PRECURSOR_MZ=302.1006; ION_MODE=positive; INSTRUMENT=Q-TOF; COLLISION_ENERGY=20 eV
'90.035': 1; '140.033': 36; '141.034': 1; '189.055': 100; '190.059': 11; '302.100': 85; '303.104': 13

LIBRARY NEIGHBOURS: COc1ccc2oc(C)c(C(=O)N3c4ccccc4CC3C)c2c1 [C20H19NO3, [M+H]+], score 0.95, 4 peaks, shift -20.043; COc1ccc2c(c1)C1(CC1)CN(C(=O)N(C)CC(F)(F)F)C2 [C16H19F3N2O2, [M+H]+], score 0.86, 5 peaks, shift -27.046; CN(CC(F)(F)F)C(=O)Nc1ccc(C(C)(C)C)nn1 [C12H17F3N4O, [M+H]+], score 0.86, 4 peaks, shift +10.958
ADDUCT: [M+H]+
CANDIDATE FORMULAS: C14H14F3NO3 (+2.5 ppm), C14H17F2NO2S (-4.9 ppm), C8H15F3N5O2P (+5.9 ppm); 44 CHNOPSFCl formulas within 10 ppm
FORMULA: C14H14F3NO3
FRAGMENTS: 189.055 C11H9O3+, 140.033 C4H5F3NO+
GROUPS: amide; methoxy; benzene ring; furan; trifluoromethyl
SMILES: COc1cccc2c(C)c(C(=O)N(C)CC(F)(F)F)oc12
